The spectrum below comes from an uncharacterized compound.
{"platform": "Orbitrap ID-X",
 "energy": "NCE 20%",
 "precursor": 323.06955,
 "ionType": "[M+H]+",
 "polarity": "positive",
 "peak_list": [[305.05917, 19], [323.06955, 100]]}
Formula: C17H11ClN4O
Smiles: O=C(Nc1cc(Cl)cc2c1[nH]c1cnccc12)c1cccnc1
